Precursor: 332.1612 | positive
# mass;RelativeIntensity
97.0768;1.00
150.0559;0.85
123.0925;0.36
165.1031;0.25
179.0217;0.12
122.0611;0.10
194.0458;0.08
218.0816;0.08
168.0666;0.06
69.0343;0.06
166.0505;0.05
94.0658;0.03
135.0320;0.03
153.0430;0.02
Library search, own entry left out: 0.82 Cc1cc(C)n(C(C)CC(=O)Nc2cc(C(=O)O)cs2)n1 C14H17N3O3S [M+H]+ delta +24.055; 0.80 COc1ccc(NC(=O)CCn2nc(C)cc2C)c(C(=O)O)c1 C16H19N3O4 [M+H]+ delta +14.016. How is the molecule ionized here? [M+H]+. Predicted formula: C17H21N3O4. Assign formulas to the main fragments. 150.0559 C8H8NO2+; 123.0925 C7H11N2+; 97.0768 C5H9N2+. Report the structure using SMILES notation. COc1cc(C(=O)O)ccc1NC(=O)CC(C)n1nc(C)cc1C. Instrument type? Bruker timsTOF Pro 2. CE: 40 eV. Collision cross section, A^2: 186.5.
